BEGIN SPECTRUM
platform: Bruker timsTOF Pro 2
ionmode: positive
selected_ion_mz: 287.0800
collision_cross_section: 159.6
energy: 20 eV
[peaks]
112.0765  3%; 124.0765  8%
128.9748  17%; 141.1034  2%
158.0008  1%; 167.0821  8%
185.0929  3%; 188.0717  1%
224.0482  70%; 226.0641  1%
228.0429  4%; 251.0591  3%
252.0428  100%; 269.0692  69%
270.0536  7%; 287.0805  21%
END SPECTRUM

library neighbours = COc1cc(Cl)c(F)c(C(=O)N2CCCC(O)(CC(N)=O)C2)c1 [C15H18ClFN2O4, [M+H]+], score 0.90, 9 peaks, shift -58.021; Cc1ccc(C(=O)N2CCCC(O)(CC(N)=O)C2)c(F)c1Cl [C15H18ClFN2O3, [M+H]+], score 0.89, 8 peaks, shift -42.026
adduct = [M+H]+
candidate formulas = C12H21Cl2FS (+0.8 ppm), C12H15ClN2O4 (+2.4 ppm), C7H15FN4O5S (-7.0 ppm); 45 CHNOPSFCl formulas within 10 ppm
formula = C12H15ClN2O4
smiles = NC(=O)CC1(O)CCCN(C(=O)c2ccc(Cl)o2)C1
name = 2-[1-(5-chlorofuran-2-carbonyl)-3-hydroxypiperidin-3-yl]acetamide
